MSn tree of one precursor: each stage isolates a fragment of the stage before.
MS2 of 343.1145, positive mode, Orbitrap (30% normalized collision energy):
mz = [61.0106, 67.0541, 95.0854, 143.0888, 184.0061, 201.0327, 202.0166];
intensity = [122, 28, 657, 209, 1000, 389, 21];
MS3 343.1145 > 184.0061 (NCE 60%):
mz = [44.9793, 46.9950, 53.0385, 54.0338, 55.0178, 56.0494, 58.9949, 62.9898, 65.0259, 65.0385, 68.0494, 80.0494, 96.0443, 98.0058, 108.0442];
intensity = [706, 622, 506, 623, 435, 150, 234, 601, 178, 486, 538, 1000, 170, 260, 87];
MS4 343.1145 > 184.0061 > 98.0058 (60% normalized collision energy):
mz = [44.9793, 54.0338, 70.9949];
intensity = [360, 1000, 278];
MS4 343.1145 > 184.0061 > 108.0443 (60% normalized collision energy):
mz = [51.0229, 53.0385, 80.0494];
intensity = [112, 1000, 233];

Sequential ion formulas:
C15H23N2O3S2+ -(C8H17NS)-> C7H6NO3S+ -(C3H2O3)-> C4H4NS+
C15H23N2O3S2+ -(C8H17NS)-> C7H6NO3S+ -(CO2S)-> C6H6NO+
Question: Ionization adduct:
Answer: [M+H]+
Question: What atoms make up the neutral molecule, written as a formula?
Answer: C15H22N2O3S2
Question: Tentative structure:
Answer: CSCC1CCC(NC(=O)c2ncccc2S(C)(=O)=O)CC1
